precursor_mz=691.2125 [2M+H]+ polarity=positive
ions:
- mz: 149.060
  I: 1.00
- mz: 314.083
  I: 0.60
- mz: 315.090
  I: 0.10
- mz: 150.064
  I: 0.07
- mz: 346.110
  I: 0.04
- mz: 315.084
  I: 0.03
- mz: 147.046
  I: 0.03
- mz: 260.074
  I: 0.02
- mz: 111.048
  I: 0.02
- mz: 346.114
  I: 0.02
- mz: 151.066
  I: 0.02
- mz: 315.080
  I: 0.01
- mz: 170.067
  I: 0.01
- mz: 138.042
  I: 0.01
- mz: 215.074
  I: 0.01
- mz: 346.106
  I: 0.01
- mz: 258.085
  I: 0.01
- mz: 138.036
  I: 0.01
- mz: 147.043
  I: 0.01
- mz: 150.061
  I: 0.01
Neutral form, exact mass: 345.1013. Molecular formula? C18H16FNO5. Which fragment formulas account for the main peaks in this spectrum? 314.083 C17H13FNO4+. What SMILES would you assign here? COC(=O)c1cc(NC(=O)Cc2ccc3c(c2)OCCO3)ccc1F. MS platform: Bruker timsTOF Pro 2. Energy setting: 60 eV. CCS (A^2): 258.1.
